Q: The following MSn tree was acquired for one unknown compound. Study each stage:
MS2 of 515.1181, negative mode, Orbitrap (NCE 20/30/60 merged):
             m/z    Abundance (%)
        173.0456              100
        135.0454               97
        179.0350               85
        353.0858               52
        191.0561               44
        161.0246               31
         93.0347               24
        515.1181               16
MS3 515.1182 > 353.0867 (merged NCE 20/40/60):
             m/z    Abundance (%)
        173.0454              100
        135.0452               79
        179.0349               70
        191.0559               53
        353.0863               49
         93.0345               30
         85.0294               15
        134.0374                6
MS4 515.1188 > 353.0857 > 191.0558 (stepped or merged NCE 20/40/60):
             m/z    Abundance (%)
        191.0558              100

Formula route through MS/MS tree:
C25H23O12- -(C9H6O3)-> C16H17O9- -(C9H6O3)-> C7H11O6-
Adduct:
[M-H]-
What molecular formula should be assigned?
C25H24O12
Likely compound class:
Alcohols and polyols
Resolved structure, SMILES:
O=C(C=Cc1ccc(O)c(O)c1)OC1CC(O)(C(=O)O)CC(O)C1OC(=O)C=Cc1ccc(O)c(O)c1
